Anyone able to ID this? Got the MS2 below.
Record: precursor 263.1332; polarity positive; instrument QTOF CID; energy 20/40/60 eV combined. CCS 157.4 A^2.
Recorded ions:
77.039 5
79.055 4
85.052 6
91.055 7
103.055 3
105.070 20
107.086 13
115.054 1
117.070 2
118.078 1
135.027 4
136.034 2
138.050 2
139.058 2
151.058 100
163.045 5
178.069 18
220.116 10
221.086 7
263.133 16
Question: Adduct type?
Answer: [M+H]+
Question: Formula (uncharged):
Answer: C13H18N4S
Question: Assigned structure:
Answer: CCCn1nnnc1CSc1cc(C)ccc1C
Question: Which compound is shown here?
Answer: 5-{[(2,5-dimethylphenyl)sulfanyl]methyl}-1-propyl-1H-1,2,3,4-tetrazole
